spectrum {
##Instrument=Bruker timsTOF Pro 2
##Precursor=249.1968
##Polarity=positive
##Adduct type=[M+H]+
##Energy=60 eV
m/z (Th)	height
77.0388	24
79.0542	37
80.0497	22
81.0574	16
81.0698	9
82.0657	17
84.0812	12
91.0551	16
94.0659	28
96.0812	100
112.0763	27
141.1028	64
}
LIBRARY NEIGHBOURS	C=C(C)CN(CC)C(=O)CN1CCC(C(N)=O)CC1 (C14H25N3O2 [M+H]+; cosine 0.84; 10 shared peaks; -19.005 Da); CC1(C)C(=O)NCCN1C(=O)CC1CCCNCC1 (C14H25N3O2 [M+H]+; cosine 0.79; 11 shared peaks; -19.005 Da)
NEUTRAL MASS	248.1889
FORMULA	C15H24N2O
FRAGMENTS	141.1028 C7H13N2O+; 112.0763 C6H10NO+; 96.0812 C6H10N+; 94.0659 C6H8N+; 79.0542 C6H7+
DIAGNOSTIC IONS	84.0812 = tetrahydropyridinium (piperidine type)
SMILES	C1N2CCC1(C(=O)NC1(C3CCC3)CCC1)CC2
NAME	N-{[1,1'-bi(cyclobutane)]-1-yl}-1-azabicyclo[2.2.1]heptane-4-carboxamide
